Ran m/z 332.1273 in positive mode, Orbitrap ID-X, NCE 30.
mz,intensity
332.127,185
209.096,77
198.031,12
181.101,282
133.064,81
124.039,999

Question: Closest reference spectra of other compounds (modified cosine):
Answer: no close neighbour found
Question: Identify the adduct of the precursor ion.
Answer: [M+H]+
Question: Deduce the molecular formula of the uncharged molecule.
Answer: C21H17NO3
Question: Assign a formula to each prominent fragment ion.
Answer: 209.096 C15H13O+, 181.101 C14H13+, 133.064 C9H9O+, 124.039 C6H6NO2+
Question: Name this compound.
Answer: 2-(4-methylphenyl)-2-oxo-1-phenylethyl isonicotinate
Question: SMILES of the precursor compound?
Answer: Cc1ccc(C(=O)C(OC(=O)c2ccncc2)c2ccccc2)cc1
